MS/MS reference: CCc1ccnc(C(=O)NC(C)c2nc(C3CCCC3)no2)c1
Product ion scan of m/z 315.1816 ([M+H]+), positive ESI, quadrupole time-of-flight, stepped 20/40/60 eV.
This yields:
BIG PEAKS (above 30% of base peak): m/z 106.0658; 177.1027
MID-SIZE PEAKS (5-30%): m/z 77.0391; 79.0547; 134.0603; 315.1820
SMALL PEAKS (below 5%): m/z 111.0921; 124.0761; 133.0764; 151.0869
